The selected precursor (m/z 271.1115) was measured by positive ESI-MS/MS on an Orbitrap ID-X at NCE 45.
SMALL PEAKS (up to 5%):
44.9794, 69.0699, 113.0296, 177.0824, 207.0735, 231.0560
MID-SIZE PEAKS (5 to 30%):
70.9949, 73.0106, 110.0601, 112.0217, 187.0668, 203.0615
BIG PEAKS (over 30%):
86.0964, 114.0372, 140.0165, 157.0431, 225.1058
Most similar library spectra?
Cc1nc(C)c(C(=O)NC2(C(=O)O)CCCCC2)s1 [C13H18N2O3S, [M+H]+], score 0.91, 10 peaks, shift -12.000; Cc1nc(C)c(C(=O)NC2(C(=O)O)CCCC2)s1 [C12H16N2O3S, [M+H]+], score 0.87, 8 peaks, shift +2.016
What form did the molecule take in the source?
[M+H]+
State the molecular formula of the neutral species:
C12H18N2O3S
Annotated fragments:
225.1058 C11H17N2OS+; 157.0431 C6H9N2OS+; 140.0165 C6H6NOS+; 114.0372 C5H8NS+; 112.0217 C5H6NS+; 110.0601 C6H8NO+; 86.0964 C5H12N+; 69.0699 C5H9+
Neutral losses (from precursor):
CH2O2 (formic acid (or H2O + CO)) to 225.1058
Inferred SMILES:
Cc1nc(C)c(C(=O)NC(C)(C(=O)O)C(C)C)s1
